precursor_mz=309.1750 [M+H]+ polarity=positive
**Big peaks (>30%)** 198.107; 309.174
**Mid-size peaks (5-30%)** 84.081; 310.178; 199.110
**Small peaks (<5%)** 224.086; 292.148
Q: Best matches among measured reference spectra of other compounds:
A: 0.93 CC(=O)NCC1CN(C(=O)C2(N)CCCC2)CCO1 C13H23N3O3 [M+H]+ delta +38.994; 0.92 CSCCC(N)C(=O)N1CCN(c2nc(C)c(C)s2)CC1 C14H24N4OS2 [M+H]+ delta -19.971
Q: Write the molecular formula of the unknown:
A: C15H24N4OS
Q: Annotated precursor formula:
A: C15H25N4OS+
Q: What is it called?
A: 2-amino-2-cyclobutyl-1-[4-(5-ethyl-1,3-thiazol-2-yl)piperazin-1-yl]ethan-1-one
Q: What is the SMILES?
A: C1CN(C(=O)C(N)C2CCC2)CCN1c1ncc(CC)s1
Q: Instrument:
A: Bruker timsTOF Pro 2
Q: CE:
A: 20 eV
Q: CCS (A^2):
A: 174.0
